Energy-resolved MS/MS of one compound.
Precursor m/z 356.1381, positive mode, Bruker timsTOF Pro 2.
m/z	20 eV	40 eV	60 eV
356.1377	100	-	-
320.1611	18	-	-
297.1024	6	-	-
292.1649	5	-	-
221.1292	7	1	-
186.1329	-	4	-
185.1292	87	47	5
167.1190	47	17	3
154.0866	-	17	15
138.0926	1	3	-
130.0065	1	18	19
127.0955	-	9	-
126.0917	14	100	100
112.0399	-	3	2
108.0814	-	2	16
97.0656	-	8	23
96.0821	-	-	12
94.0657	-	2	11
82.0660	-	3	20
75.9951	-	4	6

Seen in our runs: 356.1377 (C16H23ClN3O4+) tops the low-energy scan, 126.0917 (C7H12NO+) tops the high-energy scan.
{"adduct": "[M+H]+", "fragments": "320.1611 C16H22N3O4+, 185.1292 C9H17N2O2+, 167.1190 C9H15N2O+, 154.0866 C8H12NO2+, 130.0065 C5H5ClNO+, 126.0917 C7H12NO+, 108.0814 C7H10N+, 97.0656 C6H9O+", "formula": "C16H22ClN3O4", "smiles": "CNC(=O)C12CCOCC1CN(C(=O)CCc1c(C)noc1Cl)C2"}
